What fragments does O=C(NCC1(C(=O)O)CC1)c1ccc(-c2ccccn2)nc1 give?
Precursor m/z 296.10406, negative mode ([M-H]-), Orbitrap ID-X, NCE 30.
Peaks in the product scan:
intense (30-100%):
41.99806 [CNO-]; 198.06655 [C11H8N3O-]; 296.10334 [C16H14N3O3-]
moderate (5-30%):
155.06079 [C10H7N2-]; 252.11349 [C15H14N3O-]
faint (0-5%):
143.06102 [C9H7N2-]; 149.06016; 190.08673; 199.05082 [C11H7N2O2-]; 223.08760 [C14H11N2O-]; 250.09823 [C15H12N3O-]
